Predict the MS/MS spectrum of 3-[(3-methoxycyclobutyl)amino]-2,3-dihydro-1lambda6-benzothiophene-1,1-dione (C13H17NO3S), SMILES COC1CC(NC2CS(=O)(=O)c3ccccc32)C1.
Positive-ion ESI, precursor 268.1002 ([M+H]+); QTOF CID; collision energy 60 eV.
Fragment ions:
TALL (30-100%):
77.039, 103.055
MEDIUM (5-30%):
102.047
SHORT (0-5%):
118.041
